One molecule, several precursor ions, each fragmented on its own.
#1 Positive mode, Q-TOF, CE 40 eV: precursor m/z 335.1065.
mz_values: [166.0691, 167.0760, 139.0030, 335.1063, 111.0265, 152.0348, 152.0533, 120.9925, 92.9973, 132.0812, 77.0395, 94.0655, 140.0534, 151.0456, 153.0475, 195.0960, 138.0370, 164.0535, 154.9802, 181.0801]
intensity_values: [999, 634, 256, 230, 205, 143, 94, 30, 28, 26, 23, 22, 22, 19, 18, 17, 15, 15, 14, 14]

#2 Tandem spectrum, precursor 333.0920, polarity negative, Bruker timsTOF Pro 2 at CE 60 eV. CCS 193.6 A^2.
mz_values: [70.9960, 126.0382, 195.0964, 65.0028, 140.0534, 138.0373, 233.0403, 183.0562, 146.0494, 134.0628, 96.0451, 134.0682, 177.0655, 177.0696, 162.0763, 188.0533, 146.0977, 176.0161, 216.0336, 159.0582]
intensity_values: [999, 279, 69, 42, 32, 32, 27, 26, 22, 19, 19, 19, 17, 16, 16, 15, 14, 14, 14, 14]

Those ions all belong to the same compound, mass 334.0992 from 335.1065 as [M+H]+; 334.0993 from 333.0920 as [M-H]-.
Give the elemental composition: C16H18N2O4S. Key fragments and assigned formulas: from the [M+H]+ precursor, 167.0760 C9H13NS+, 166.0691 C9H12NS+, 152.0348 C7H6NO3+, 139.0030 C6H3O4+, 111.0265 C6H7S+. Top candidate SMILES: CCc1nc2c(s1)C(N(C)C(=O)c1cc(C(=O)O)co1)CCC2.
